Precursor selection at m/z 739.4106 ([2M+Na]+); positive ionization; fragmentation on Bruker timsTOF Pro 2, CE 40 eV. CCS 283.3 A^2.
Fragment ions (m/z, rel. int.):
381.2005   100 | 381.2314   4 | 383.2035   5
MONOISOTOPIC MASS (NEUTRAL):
358.2117
What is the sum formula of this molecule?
C18H26N6O2
Molecular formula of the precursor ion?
C36H52N12NaO4+
What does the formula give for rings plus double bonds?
9
